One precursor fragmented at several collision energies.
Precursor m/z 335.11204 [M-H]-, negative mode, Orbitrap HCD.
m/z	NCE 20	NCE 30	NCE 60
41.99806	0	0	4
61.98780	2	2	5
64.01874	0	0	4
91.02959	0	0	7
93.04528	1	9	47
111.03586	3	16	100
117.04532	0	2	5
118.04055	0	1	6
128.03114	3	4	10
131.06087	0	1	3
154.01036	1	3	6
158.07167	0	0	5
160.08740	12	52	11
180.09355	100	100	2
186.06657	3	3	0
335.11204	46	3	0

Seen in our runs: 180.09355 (C9H11FN3-) tops the low-energy scan, 111.03586 (C5H4FN2-) tops the high-energy scan.
Give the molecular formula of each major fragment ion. 180.09355 C9H11FN3-; 160.08740 C9H10N3-; 111.03586 C5H4FN2-; 93.04528 C5H5N2-
Formula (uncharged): C16H15F3N4O
What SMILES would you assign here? c1(N2CCN(C(=O)Nc3cc(F)cc(F)c3)CC2)ncccc1F
